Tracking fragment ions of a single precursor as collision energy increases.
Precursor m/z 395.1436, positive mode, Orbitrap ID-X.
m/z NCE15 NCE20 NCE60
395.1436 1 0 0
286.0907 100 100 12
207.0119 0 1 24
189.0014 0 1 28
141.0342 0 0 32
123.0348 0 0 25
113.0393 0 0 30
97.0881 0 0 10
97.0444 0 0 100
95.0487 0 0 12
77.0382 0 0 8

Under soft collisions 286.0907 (C13H17FNO3S+) leads; under hard collisions 97.0444 (C6H6F+) leads.
Question: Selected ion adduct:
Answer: [M+H]+
Question: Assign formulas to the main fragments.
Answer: 286.0907 C13H17FNO3S+, 189.0014 C7H6FO3S+, 113.0393 C6H6FO+, 97.0881 C6H11N+, 97.0444 C6H6F+, 95.0487 C6H7O+
Question: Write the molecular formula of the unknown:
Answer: C19H23FN2O4S
Question: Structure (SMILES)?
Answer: C(Oc1ncccc1C)C1CCN(S(=O)(=O)c2cc(F)ccc2OC)CC1
